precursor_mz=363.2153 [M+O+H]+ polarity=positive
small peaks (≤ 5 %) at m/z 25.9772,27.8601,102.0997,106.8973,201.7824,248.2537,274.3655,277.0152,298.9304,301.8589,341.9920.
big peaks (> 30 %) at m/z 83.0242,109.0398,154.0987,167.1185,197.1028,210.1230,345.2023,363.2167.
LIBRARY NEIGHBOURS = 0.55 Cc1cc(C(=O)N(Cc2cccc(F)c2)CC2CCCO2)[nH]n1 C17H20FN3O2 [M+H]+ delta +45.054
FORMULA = C17H26N6O2
SMILES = O1CCCC(C(=O)NCc2cnc(N(C)C)n2C)C1c1cnn(C)c1
INSTRUMENT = Bruker timsTOF Pro 2
COLLISION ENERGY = stepped 20/40/60 eV
CCS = 150.2
